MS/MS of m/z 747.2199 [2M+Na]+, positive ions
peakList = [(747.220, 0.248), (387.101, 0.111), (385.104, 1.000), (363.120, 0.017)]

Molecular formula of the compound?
C17H19ClN4O3
DBE:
10
MS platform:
Bruker timsTOF Pro 2
Which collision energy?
20 eV
Collision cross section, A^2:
267.4
